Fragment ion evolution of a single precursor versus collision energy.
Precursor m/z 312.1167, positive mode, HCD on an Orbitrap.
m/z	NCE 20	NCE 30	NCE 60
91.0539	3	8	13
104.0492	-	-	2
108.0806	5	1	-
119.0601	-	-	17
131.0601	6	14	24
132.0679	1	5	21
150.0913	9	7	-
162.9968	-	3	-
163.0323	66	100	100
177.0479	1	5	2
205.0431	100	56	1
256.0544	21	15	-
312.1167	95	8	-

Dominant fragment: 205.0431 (C10H9N2OS+) at low energy, 163.0323 (C8H7N2S+) at high energy.
adduct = [M+H]+
formula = C17H17N3OS
smiles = O=C(CSCc1nc2ccccc2[nH]1)NCc1ccccc1
